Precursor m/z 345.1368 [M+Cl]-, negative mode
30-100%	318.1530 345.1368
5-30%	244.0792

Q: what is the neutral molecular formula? C19H22N2O2
Propose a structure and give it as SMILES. Cc1cccc(C(=O)NCC(C)NC(=O)c2cccc(C)c2)c1
Instrument: Orbitrap ID-X
CE: 15% (normalized)
